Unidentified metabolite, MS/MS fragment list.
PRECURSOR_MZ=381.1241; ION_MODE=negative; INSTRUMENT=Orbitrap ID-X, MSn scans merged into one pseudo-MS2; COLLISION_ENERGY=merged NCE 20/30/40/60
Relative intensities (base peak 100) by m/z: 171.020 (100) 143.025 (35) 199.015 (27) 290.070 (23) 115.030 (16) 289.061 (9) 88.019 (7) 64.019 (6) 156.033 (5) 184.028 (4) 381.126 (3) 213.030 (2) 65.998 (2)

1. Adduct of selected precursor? [M-H]-
2. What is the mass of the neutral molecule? 382.1317
3. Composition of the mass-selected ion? C24H17N2O3-
4. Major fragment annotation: 290.070 C17H10N2O3-; 289.061 C17H9N2O3-; 199.015 C10H3N2O3-; 171.020 C9H3N2O2-; 156.033 C9H4N2O-
5. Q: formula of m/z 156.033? C9H4N2O-
6. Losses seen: C7H8 (toluene) to 289.061
7. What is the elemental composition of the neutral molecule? C24H18N2O3
8. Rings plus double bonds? 17
9. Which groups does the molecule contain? nitrile; benzene ring; pyridine
10. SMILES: N#Cc1c[nH]c2cc(OCc3ccccc3)c(OCc3ccccc3)cc2c1=O
